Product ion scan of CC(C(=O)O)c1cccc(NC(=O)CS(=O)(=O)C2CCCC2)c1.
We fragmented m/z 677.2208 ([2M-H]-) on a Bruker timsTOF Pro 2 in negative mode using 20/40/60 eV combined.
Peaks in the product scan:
high [> 30 %]: 338.1080 [C16H20NO5S-],294.1177 [C15H20NO3S-],146.0611 [C9H8NO-] | mid [5–30 %]: 173.0279 [C7H9O3S-],147.0503 [C6H11O2S-],133.0328 [C5H9O2S-],190.0511 [C10H8NO3-] | low [≤ 5 %]: 677.2201,78.9865 [CH3O2S-]
CCS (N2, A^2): 244.4
